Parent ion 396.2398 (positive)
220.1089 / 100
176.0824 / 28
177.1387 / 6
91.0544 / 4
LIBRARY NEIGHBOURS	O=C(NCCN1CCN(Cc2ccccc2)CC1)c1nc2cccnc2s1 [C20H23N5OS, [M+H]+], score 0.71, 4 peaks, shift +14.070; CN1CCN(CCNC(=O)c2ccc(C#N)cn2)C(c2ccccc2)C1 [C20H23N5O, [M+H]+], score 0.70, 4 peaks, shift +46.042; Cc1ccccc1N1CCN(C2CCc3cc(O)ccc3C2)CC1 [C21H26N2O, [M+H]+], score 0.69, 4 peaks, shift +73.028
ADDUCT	[M+H]+
FORMULA	C22H29N5O2
FRAGMENTS	220.1089 C11H14N3O2+, 177.1387 C11H17N2+, 176.0824 C9H10N3O+
RDBE	11
GROUPS	tertiary amine; urea; benzene ring; pyridine; piperazine; morpholine
SMILES	Cc1nc(N2CCOCC2)ccc1NC(=O)N1CCN(Cc2ccccc2)CC1
NAME	4-benzyl-N-[2-methyl-6-(morpholin-4-yl)pyridin-3-yl]piperazine-1-carboxamide
INSTRUMENT	Bruker timsTOF Pro 2
COLLISION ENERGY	40 eV
CCS	213.4
